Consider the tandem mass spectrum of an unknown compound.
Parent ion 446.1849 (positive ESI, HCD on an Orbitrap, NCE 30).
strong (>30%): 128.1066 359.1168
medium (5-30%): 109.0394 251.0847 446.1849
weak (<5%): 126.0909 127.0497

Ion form [M+H]+; neutral M computed as 446.1849 - 1.0073 = 445.1776.
Filtering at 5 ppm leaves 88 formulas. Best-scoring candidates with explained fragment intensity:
C18H25F2N5O6 +0.7 ppm, 100%
C21H27N5O4S -1.7 ppm, 100%
C15H26F3N5O7 -1.8 ppm, 100%
Although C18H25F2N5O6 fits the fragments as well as C21H27N5O4S does, the formula is C21H27N5O4S (-1.7 ppm, RDBE 11).
Main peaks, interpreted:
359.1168 C17H19N4O3S+, loss of morpholine (C4H9NO)
251.0847 C12H15N2O2S+, loss of C9H13N3O2
128.1066 C7H14NO+, loss of C14H14N4O3S
126.0909 C7H12NO+, loss of C14H16N4O3S
109.0394 C5H5N2O+, loss of C16H23N3O3S
Taken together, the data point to COc1ccc(OC)c2sc(N(CCCN3CCOCC3)C(=O)c3ccn(C)n3)nc12 (C21H27N5O4S).
